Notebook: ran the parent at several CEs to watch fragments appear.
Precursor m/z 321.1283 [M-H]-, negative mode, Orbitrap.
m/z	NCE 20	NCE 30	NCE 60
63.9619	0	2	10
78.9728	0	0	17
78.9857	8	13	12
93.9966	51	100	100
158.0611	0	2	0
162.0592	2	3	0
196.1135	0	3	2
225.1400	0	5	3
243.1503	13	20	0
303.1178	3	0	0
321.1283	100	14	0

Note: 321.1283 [C16H21N2O3S-] is the top peak at low CE, replaced by 93.9966 [CH4NO2S-] once the energy is high.
Q: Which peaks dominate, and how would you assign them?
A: 243.1503 C15H19N2O-; 93.9966 CH4NO2S-; 78.9857 CH3O2S-; 78.9728 HNO2S-
Q: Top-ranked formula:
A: C16H22N2O3S
Q: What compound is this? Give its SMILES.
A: CS(=O)(=O)N1CCC(C(=O)NC2(c3ccccc3)CC2)CC1
